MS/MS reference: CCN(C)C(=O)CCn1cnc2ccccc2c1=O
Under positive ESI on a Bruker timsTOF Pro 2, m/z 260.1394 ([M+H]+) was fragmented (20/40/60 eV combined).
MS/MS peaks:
260.1404; 359 (C14H18N3O2+) | 201.0669; 217 (C11H9N2O2+) | 147.0563; 135 (C8H7N2O+) | 114.0922; 999 (C6H12NO+) | 86.0972; 31 (C5H12N+) | 86.0608; 195 (C4H8NO+)
Ion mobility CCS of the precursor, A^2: 158.4
